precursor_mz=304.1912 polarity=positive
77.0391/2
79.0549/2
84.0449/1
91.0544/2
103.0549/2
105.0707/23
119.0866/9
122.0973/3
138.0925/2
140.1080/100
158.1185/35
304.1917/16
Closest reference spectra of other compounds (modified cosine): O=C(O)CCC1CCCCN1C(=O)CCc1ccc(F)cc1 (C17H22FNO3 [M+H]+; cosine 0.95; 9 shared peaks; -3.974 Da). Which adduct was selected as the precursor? [M+H]+. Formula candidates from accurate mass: C11H25N7OS (-0.7 ppm), C18H25NO3 (+1.6 ppm), C8H23F2N7O3 (+2.9 ppm); 12 CHNOPSFCl formulas within 10 ppm. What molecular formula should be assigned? C18H25NO3. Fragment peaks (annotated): 158.1185 C8H16NO2+, 140.1080 C8H14NO+, 119.0866 C9H11+, 105.0707 C8H9+. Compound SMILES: Cc1ccc(CCC(=O)N2CCCCC2CCC(=O)O)cc1. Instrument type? Bruker timsTOF Pro 2. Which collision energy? 20/40/60 eV combined. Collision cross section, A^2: 168.8.
